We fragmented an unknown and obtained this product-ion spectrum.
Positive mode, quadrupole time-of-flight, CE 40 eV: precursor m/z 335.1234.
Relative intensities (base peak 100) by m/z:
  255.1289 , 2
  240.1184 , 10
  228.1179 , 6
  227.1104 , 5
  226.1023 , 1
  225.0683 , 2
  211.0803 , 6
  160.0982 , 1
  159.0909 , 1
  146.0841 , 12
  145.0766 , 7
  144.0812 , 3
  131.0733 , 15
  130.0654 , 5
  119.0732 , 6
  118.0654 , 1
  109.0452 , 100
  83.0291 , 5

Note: [M+H]+ assumed; M = 335.1234 - 1.0073 = 334.1161 Da.
Exam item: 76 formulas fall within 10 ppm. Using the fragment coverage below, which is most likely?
C14H20F2N2O3S -0.4 ppm, 100%
C10H19FN8S2 +0.9 ppm, 100%
C12H14F4N6O -1.2 ppm, 100%
C15H13F3N6 +2.2 ppm, 99%
C17H19FN2O2S +3.0 ppm, 100%
Tie-break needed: C17H19FN2O2S = C10H19FN8S2 on fragment coverage. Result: C17H19FN2O2S (+3.0 ppm, RDBE 9).
With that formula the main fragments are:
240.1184 C16H15FN+, loss of CH5NO2S
228.1179 C15H15FN+, loss of C2H5NO2S
146.0841 C9H10N2+, loss of C8H10FO2S
131.0733 C9H9N+, loss of C8H11FNO2S
130.0654 C9H8N+, loss of C8H12FNO2S
119.0732 C8H9N+, loss of C9H11FNO2S
109.0452 C7H6F+, loss of C10H14N2O2S; fluorobenzyl
ID: CS(=O)(=O)N1CCc2c(cccc2NCc2cccc(F)c2)C1  FORMULA: C17H19FN2O2S
